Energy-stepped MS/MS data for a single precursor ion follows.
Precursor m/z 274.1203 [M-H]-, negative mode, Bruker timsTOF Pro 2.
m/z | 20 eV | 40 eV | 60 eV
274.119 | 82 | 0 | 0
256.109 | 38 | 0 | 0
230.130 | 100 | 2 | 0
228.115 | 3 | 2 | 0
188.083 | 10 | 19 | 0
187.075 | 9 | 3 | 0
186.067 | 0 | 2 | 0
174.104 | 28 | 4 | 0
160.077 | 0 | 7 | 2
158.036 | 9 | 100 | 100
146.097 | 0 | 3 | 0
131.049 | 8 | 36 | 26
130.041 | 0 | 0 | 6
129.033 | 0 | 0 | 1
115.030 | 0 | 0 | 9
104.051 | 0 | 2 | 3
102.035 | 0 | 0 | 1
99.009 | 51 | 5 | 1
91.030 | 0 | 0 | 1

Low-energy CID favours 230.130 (C13H16N3O-), whereas high-energy CID favours 158.036 (C8H4N3O-).
Q: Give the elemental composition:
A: C14H17N3O3
Q: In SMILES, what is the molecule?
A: CC(C)n1cc2ccc(NC(=O)CCC(=O)O)cc2n1
